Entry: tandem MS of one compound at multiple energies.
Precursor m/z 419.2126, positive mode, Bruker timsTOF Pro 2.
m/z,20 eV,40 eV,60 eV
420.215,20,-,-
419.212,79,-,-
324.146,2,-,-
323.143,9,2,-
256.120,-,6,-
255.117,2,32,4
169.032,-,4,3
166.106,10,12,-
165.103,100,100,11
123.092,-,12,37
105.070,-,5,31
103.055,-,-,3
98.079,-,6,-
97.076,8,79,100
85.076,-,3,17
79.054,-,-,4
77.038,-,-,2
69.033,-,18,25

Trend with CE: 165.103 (C9H13N2O+) dominant early, 97.076 (C5H9N2+) dominant late.
Selected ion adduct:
[M+H]+
What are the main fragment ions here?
165.103 C9H13N2O+; 123.092 C7H11N2+; 105.070 C8H9+; 97.076 C5H9N2+; 85.076 C4H9N2+; 69.033 C4H5O+
Proposed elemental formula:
C21H30N4O3S
SMILES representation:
c1(S(=O)(=O)N2CCN(C(=O)CC(C)n3nc(C)cc3C)CC2)ccc(C)c(C)c1
Compound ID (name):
3-(3,5-dimethyl-1H-pyrazol-1-yl)-1-[4-(3,4-dimethylbenzenesulfonyl)piperazin-1-yl]butan-1-one
